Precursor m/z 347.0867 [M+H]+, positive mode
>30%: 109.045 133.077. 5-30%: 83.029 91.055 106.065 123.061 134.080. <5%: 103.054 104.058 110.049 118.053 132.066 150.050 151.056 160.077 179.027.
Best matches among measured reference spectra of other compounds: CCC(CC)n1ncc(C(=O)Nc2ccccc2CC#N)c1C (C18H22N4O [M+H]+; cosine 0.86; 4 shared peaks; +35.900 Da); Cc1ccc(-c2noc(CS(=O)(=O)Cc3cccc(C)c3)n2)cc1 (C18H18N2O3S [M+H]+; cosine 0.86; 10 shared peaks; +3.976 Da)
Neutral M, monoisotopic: 346.0787
Candidate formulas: C17H15FN2O3S (+2.0 ppm), C13H19F4O2PS (+4.3 ppm), C17H18N2O2S2 (-4.5 ppm), C9H12ClFN10O2 (-6.7 ppm); 112 CHNOPSFCl formulas within 10 ppm
Provide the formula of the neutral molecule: C17H15FN2O3S
Fragmentation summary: 133.077 C8H9N2+; 109.045 C7H6F+; 91.055 C7H7+
What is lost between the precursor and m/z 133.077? C9H7FO3S
Name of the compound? 5-{[(3-fluorophenyl)methanesulfonyl]methyl}-3-(4-methylphenyl)-1,2,4-oxadiazole
Predicted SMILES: Cc1ccc(-c2noc(CS(=O)(=O)Cc3cccc(F)c3)n2)cc1
Instrument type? Bruker timsTOF Pro 2
Collision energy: 40 eV
Collision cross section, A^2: 172.2
